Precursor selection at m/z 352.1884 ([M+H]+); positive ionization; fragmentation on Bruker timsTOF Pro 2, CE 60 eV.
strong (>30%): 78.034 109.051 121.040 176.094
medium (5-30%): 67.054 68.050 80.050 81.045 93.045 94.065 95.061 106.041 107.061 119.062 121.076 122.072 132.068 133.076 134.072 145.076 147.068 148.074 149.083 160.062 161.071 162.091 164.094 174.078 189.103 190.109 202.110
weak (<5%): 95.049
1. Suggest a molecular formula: C18H21N7O
2. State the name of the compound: 1-{5,6-dimethyl-[1,2,4]triazolo[1,5-a]pyrimidin-7-yl}-N-(pyridin-3-yl)piperidine-4-carboxamide
3. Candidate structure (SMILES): N1(c2c(C)c(C)nc3ncnn23)CCC(C(=O)Nc2cccnc2)CC1
